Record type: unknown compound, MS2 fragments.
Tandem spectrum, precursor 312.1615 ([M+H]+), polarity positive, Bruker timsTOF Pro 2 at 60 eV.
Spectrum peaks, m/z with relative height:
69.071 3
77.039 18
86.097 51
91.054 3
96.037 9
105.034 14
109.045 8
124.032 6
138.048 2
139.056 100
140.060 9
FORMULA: C16H22FNO4
SMILES: c1(OC)ccc(CCC(=O)NC(C)(C(=O)O)C(C)C)cc1F
